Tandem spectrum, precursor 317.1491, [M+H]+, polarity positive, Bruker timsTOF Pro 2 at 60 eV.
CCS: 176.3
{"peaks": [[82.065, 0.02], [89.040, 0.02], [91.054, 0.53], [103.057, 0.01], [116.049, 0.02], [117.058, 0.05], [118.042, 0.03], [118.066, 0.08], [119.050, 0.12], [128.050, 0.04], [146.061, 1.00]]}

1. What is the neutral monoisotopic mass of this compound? 316.1423
2. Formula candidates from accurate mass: C17H20N2O4 (-1.5 ppm), C9H22ClFN6O3 (-2.4 ppm), C12H23F3N2O2S (-4.5 ppm), C9H21FN4O7 (+7.6 ppm), C20H22ClF (+7.6 ppm); 45 CHNOPSFCl formulas within 10 ppm
3. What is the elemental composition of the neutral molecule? C17H20N2O4
4. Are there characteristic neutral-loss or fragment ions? 91.054 = benzyl/tropylium
5. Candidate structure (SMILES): C(=O)(CN1Cc2ccccc2C1=O)N1CCC(CC(=O)O)CC1
6. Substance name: 2-{1-[2-(1-oxo-2,3-dihydro-1H-isoindol-2-yl)acetyl]piperidin-4-yl}acetic acid
